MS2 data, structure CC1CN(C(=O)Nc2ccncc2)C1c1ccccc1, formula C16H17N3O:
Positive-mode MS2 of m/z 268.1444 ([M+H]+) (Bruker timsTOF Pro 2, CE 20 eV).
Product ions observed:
major (above 30% of base peak): [121.0404, 268.1451]
moderate (5-30%): [91.0554, 95.0612, 150.0670]
Collision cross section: 165.2
